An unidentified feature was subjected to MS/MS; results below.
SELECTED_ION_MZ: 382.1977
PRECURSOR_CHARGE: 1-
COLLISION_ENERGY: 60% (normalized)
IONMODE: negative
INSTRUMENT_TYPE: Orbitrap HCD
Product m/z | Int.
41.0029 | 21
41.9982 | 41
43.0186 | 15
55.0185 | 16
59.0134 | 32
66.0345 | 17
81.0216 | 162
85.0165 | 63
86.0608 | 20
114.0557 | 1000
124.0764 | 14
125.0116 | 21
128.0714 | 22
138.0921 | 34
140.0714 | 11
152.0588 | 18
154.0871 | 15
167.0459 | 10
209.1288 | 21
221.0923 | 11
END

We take [M-H]-, so the intact neutral weighs 382.1977 + 1.0073 = 383.2050 Da.
Accurate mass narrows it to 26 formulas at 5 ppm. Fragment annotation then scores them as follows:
C12H30N7O5P +1.0 ppm, 99%
C18H29N3O6 -1.7 ppm, 100%
C11H26FN9O5 +2.3 ppm, 99%
Tied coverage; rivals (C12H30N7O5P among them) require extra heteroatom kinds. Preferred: C18H29N3O6, -1.7 ppm, RDBE 6.
Fragment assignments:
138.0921 C8H12NO-, loss of C10H16N2O5
114.0557 C5H8NO2-, loss of C13H20N2O4
85.0165 C3H3NO2-, loss of C15H25N2O4
81.0216 C4H3NO-, loss of C14H25N2O5
59.0134 C2H3O2-, loss of C16H25N3O4; acetate or sugar cross-ring ion
41.9982 CNO-, loss of C17H28N2O5; cyanate
Possible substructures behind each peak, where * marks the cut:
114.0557 *N1CCCC1C(=O)O
59.0134 *C(*)C(=O)O
Candidate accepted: C1(C(=O)NC(C(=O)N2CCCC2C(=O)O)C(C)CC)OC1C(=O)NCCC, C18H29N3O6.
